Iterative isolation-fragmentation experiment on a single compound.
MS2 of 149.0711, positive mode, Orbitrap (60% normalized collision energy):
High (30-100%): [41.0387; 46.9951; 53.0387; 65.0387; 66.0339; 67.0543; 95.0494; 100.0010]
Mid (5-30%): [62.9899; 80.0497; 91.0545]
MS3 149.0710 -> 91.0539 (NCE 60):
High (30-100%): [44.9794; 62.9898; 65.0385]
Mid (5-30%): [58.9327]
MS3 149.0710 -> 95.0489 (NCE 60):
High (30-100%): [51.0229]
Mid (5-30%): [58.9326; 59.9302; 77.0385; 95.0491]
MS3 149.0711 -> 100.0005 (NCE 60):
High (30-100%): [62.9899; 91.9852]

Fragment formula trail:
C8H9N2O+ -(CH2N2O)-> C7H7+
C8H9N2O+ -(C2H2N2)-> C6H7O+
Question: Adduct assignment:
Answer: [M+H-H2O]+
Question: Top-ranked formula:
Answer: C8H10N2O2
Question: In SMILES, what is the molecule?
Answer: O=C(O)c1n[nH]c2c1CCCC2
